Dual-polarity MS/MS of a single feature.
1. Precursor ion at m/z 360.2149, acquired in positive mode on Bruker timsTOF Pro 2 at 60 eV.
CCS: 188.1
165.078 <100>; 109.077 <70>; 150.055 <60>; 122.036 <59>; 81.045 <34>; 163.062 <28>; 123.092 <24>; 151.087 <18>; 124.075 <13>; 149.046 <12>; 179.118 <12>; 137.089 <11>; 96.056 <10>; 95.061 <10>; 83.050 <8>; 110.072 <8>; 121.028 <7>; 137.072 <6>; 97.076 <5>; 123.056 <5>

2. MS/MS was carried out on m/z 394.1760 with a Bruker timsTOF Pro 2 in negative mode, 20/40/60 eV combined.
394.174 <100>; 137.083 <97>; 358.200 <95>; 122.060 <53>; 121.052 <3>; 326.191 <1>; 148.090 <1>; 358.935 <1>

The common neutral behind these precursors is 359.2076 from 360.2149 as [M+H]+; 359.2066 from 394.1760 as [M+Cl]-.
FORMULA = C17H25N7O2
FRAGMENTS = from the [M+H]+ precursor, 165.078 C7H9N4O+; 163.062 C7H7N4O+; 122.036 C5H4N3O+; 109.077 C6H9N2+; 81.045 C4H5N2+
SMILES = CCn1cc(C2OCCCC2NC(=O)Nc2cnc(N(C)C)nc2)cn1
